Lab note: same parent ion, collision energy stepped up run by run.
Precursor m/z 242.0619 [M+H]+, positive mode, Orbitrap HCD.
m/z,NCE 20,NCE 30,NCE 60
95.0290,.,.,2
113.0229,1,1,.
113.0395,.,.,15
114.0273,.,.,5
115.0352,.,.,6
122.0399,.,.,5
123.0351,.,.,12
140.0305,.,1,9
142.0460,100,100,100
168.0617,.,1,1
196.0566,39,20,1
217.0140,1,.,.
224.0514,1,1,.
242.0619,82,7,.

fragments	196.0566 C10H8F2NO+, 142.0460 C7H6F2N+
formula	C11H9F2NO3
smiles	O=C(O)C1CC(=O)N(c2ccc(F)cc2F)C1
